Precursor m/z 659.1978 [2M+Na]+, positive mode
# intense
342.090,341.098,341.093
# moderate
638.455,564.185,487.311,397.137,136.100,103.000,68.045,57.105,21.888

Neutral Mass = 318.1038
Formula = C16H18N2O3S
Smiles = COc1ccc(C2(C(=O)NCc3nccs3)CC(O)C2)cc1
Instrument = Bruker timsTOF Pro 2
Collision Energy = 60 eV
Ccs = 258.5
